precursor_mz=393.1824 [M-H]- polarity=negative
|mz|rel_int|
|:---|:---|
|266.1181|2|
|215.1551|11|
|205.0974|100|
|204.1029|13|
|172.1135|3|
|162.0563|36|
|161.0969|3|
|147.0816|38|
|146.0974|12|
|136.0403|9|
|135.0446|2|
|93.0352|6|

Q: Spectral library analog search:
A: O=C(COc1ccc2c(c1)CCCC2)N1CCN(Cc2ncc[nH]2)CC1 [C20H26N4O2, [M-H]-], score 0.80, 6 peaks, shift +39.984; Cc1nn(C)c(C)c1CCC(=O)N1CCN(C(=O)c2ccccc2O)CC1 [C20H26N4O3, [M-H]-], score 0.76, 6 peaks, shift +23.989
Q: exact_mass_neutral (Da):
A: 394.1893
Q: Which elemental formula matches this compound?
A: C23H26N2O4
Q: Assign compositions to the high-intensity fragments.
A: 205.0974 C11H13N2O2-; 204.1029 C12H14NO2-; 162.0563 C9H8NO2-; 147.0816 C10H11O-; 146.0974 C10H12N-
Q: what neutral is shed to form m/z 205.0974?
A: C12H12O2
Q: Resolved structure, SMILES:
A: O=C(COc1ccc2c(c1)CCCC2)N1CCN(C(=O)c2ccccc2O)CC1
Q: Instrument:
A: Bruker timsTOF Pro 2
Q: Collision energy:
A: 40 eV
Q: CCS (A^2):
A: 198.5
